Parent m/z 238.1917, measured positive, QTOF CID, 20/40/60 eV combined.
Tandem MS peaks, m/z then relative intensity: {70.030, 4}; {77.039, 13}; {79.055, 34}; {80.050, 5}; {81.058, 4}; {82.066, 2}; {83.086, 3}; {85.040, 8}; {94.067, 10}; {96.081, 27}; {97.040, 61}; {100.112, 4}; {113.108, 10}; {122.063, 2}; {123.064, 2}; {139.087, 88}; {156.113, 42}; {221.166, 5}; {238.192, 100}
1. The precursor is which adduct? [M+H-CH3OH]+
2. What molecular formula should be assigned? C14H27N3O2
3. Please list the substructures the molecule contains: methoxy; primary amine; urea; pyrrolidine
4. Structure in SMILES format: CCC(CC)(CNC(=O)N1CC2CCC2(N)C1)OC
